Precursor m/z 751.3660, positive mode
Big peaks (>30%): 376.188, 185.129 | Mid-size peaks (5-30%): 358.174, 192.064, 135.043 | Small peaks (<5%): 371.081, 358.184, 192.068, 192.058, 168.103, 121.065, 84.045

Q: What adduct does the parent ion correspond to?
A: [2M+H]+
Q: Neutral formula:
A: C19H25N3O5
Q: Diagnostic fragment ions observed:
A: 135.043 = methylenedioxybenzyl or methoxybenzoyl
Q: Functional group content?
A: amide, lactam, methoxy, benzene ring
Q: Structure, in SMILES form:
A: COc1cccc(C(=O)NCC(=O)NC2CCC(=O)NC2C2CCCO2)c1
Q: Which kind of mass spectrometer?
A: Bruker timsTOF Pro 2
Q: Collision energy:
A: 20/40/60 eV combined
Q: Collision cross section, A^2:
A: 265.0
